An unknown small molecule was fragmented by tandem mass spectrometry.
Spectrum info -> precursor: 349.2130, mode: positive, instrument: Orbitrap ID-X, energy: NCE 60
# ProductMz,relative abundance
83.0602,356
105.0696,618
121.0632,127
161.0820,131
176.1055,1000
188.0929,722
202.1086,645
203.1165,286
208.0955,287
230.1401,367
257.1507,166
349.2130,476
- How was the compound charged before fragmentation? [M+H]+
- Calc. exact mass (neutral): 348.2062
- Precursor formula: C20H25N6+
- What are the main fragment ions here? 202.1086 C10H12N5+; 188.0929 C9H10N5+; 176.1055 C9H12N4+
- Interpret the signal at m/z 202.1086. C10H12N5+
- Which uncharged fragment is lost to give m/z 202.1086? C10H13N
- Proposed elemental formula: C20H24N6
- RDBE: 12
- What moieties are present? tertiary amine, aniline nitrogen, benzene ring, piperazine, imidazole, pyrimidine
- Any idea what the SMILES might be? Cc1nccn1-c1cc(N2CCN(CCc3ccccc3)CC2)ncn1
